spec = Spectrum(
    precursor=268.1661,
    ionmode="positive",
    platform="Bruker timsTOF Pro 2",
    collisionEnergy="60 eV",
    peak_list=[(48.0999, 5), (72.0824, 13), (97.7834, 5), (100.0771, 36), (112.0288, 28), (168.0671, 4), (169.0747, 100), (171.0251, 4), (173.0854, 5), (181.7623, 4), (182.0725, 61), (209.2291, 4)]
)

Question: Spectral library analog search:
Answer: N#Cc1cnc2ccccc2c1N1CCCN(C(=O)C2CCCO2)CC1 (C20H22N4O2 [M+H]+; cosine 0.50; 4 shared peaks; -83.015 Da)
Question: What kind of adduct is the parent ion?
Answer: [M+H]+
Question: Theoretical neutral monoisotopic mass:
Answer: 267.1583
Question: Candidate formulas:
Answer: C13H21N3O3 (+2.0 ppm), C10H22FN3O4 (-2.3 ppm), C8H22ClN7O (+5.2 ppm), C11H18FN7 (-7.3 ppm), C13H24ClF2N (+8.6 ppm); 10 CHNOPSFCl formulas within 10 ppm
Question: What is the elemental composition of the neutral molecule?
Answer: C13H21N3O3
Question: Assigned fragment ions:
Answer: 100.0771 C5H10NO+; 72.0824 C4H10N+
Question: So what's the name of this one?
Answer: (2R,3S)-N-[2-(3,5-dimethyl-1,2-oxazol-4-yl)ethyl]-2-methylmorpholine-3-carboxamide
Question: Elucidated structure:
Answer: Cc1noc(C)c1CCNC(=O)C1NCCOC1C
